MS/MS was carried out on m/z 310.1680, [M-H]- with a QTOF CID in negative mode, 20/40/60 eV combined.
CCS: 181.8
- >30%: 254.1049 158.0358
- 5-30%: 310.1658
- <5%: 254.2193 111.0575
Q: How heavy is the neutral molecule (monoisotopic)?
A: 311.1746
Q: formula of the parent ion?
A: C17H20N5O-
Q: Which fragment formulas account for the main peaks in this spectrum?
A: 254.1049 C13H12N5O-, 158.0358 C8H4N3O-
Q: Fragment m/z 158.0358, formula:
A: C8H4N3O-
Q: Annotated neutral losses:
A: C4H8 (butene) to 254.1049
Q: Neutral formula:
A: C17H21N5O
Q: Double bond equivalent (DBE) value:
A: 10
Q: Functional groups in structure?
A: amide; benzene ring; imidazole; pyrazole
Q: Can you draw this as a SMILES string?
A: Cc1c(C(=O)Nc2nc3ccccc3n2C(C)(C)C)cnn1C
